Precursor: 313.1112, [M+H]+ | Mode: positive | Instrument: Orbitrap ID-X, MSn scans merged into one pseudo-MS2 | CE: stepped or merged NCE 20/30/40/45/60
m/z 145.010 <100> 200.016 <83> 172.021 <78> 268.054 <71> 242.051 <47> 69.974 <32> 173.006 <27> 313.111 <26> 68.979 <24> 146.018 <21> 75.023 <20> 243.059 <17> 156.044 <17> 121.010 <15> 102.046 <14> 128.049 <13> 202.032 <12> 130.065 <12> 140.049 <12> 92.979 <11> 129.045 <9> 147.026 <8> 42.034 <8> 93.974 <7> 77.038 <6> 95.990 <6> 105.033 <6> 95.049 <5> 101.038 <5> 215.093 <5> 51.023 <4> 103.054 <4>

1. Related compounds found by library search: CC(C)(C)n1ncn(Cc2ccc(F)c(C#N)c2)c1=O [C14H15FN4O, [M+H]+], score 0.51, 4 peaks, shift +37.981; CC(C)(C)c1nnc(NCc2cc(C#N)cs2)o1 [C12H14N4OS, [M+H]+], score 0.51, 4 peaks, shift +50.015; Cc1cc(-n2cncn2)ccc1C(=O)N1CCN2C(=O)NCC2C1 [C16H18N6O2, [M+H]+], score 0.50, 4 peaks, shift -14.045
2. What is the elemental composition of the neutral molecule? C16H16N4OS
3. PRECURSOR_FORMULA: C16H17N4OS+
4. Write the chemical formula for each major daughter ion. 268.054 C14H10N3OS+; 243.059 C13H11N2OS+; 242.051 C13H10N2OS+; 75.023 C6H3+; 42.034 C2H4N+
5. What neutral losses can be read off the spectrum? C2H7N (dimethylamine or ethylamine) to 268.054
6. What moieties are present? benzene ring, thiophene, pyrimidine
7. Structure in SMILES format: Cc1nc2sc(-c3ccccc3)cc2c(=O)n1N=CN(C)C
8. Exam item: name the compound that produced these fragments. N,N-dimethyl-N'-(2-methyl-4-oxo-6-phenylthieno[2,3-d]pyrimidin-3(4H)-yl)imidoformamide
